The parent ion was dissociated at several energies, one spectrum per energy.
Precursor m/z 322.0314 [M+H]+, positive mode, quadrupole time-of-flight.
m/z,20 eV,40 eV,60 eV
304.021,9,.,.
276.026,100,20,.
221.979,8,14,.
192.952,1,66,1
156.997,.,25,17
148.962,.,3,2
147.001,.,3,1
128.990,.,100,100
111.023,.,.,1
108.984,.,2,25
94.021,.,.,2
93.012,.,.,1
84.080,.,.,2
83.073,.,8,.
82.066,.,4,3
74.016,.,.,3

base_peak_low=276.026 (C11H12ClFNO2S+); base_peak_high=128.990 (C6H3ClF+)
Major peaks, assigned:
276.026 C11H12ClFNO2S+, 221.979 C7H6ClFNO2S+, 192.952 C6H3ClFO2S+, 128.990 C6H3ClF+, 108.984 C6H2Cl+
Assigned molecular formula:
C12H13ClFNO4S
Give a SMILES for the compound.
O=C(O)C1CCCN(S(=O)(=O)c2cc(F)cc(Cl)c2)C1
